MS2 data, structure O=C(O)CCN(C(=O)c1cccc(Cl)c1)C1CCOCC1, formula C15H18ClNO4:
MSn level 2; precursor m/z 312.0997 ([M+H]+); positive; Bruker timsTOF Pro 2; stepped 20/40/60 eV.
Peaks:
strong (>30%): 111.0004 138.9957 210.0321
medium (5-30%): 114.0921 168.0216 228.0429 294.0898
weak (<5%): 75.0235 83.0498 85.0650 252.0791 312.1001
Ion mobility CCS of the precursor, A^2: 169.1
